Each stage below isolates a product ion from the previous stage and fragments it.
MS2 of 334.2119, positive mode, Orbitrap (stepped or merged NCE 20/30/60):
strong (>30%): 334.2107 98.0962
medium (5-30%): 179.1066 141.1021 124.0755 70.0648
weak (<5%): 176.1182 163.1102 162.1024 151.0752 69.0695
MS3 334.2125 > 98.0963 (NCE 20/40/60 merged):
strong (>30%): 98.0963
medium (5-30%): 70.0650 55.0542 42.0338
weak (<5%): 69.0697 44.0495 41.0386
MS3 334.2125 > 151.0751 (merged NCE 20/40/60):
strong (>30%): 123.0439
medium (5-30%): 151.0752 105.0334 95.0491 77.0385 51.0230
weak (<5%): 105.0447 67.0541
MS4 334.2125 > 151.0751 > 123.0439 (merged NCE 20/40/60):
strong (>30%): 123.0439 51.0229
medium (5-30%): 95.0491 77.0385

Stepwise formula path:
C18H28N3O3+ -(C12H16N2O3)-> C6H12N+
C18H28N3O3+ -(C9H17N3O)-> C9H11O2+ -(C2H4)-> C7H7O2+
1. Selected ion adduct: [M+H]+
2. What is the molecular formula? C18H27N3O3
3. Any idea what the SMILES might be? CCOc1ccc(C=NNC(=O)CN2CCCCC2)cc1OCC
